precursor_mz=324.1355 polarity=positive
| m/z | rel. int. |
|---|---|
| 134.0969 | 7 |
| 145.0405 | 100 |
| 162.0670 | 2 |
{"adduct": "[M+H]+", "formula": "C18H17N3O3", "smiles": "CCC(NC(=O)c1cnn2ccccc12)(C(=O)O)c1ccccc1", "name": "2-phenyl-2-({pyrazolo[1,5-a]pyridin-3-yl}formamido)butanoic acid", "instrument": "Bruker timsTOF Pro 2", "collision_energy": "20 eV", "ccs": "174.4"}
